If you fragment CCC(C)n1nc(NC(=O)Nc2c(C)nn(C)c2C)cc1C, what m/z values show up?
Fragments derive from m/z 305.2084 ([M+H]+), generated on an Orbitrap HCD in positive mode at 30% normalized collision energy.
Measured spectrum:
98.0711:87[C4H8N3+] 108.0555:4[C5H6N3+] 109.0760:2[C6H9N2+] 124.0504:10[C5H6N3O+] 126.1025:36[C6H12N3+] 152.0818:56[C7H10N3O+] 154.1338:100[C8H16N3+] 180.1135:14[C9H14N3O+] 202.1087:6 203.0930:2 249.1461:4[C11H17N6O+] 260.1504:28[C13H18N5O+] 305.2098:11[C15H25N6O+]
